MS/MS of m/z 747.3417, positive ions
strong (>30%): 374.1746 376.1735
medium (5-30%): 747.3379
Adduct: [2M+H]+. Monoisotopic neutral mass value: 373.1669. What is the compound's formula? C19H24ClN5O. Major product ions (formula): 374.1746 C19H25ClN5O+. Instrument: Bruker timsTOF Pro 2. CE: 20 eV. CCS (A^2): 257.5.
